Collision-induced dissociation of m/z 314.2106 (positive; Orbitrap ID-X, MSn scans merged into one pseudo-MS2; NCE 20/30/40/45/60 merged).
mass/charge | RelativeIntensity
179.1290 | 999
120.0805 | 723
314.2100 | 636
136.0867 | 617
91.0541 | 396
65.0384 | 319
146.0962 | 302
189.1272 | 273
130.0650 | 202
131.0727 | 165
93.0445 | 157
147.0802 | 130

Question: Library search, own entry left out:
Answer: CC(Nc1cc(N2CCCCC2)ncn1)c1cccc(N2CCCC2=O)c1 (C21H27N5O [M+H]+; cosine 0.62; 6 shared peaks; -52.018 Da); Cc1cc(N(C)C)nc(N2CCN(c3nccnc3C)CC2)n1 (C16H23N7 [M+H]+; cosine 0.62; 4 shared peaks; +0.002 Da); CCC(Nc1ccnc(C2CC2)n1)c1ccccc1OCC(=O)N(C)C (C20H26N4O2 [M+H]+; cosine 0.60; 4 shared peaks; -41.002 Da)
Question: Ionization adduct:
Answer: [M+H]+
Question: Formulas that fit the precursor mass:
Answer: C15H28ClN5 (0.0 ppm), C10H25F2N7O2 (-1.5 ppm), C20H27NO2 (-2.7 ppm); 8 CHNOPSFCl formulas within 5 ppm
Question: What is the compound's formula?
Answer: C20H27NO2
Question: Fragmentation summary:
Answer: 146.0962 C10H12N+; 120.0805 C8H10N+; 91.0541 C7H7+
Question: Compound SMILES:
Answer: c1cc(C)ccc1NCC(O)COc1cc(C)ccc1C(C)C
